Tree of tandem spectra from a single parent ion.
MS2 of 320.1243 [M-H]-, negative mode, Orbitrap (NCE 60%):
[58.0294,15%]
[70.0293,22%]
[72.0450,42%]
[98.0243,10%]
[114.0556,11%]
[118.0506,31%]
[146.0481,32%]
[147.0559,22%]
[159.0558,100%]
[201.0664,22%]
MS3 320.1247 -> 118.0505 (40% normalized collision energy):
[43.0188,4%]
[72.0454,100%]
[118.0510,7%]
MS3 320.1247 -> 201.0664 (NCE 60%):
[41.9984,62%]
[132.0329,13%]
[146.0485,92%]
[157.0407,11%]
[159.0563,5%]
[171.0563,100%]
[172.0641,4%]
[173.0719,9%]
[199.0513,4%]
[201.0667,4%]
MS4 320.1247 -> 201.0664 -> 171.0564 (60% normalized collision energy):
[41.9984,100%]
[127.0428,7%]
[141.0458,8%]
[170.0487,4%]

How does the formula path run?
C15H18N3O5- -(C11H10N2O2)-> C4H8NO3-
C15H18N3O5- -(C4H9NO3)-> C11H9N2O2- -(CH2O)-> C10H7N2O-
Anyone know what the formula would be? C15H19N3O5. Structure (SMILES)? CC(O)(CNC(=O)CCCc1ccc2[nH]c(=O)[nH]c2c1)C(=O)O.
